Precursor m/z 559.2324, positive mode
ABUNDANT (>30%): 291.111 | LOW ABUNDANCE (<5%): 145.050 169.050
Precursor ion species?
[2M+Na]+
Which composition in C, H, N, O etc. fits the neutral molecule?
C16H16N2O2
Top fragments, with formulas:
291.111 C16H16N2NaO2+
Instrument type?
Bruker timsTOF Pro 2
Which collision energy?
40 eV
Collision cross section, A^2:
249.3
